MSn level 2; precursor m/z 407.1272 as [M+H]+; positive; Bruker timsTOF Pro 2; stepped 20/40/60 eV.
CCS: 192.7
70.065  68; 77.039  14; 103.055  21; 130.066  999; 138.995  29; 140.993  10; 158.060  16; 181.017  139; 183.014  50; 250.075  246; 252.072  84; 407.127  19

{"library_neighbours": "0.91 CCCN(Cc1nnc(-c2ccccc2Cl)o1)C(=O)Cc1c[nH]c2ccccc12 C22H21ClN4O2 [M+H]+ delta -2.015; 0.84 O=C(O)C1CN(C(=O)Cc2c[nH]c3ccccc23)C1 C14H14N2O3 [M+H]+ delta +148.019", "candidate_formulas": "C10H24FN6O6PS (-0.1 ppm), C22H19ClN4O2 (+0.7 ppm), C12H19F5N6O2S (-2.7 ppm), C13H25Cl2FN4O5 (+3.3 ppm), C10H25ClFN8O2PS (-7.9 ppm); 190 CHNOPSFCl formulas within 10 ppm", "formula": "C22H19ClN4O2", "fragments": "250.075 C12H13ClN3O+; 181.017 C8H6ClN2O+; 130.066 C9H8N+; 70.065 C4H8N+", "smiles": "O=C(Cc1c[nH]c2ccccc12)N(Cc1nnc(-c2ccccc2Cl)o1)C1CC1"}
